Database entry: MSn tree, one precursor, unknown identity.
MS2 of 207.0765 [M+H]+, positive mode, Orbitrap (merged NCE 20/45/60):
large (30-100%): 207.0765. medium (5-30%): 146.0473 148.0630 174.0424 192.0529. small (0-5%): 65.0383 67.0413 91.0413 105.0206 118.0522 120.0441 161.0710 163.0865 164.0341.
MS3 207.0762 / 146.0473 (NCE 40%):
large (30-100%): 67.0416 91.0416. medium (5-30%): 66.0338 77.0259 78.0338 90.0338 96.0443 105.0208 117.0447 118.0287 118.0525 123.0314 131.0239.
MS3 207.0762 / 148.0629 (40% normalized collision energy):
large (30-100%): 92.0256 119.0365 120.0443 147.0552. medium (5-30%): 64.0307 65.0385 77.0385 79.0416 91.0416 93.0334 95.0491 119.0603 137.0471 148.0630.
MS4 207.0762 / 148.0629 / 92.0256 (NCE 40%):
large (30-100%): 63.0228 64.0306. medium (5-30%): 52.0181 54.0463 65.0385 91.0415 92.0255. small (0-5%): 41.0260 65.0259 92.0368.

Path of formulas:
C10H11N2O3+, minus C2H5O2 gives C8H6N2O+
C10H11N2O3+, minus C2H3O2 gives C8H8N2O+, minus C2H4N2 gives C6H4O+
{"formula": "C10H10N2O3", "smiles": "CN(C)c1nc2cccc(C(=O)O)c2o1"}
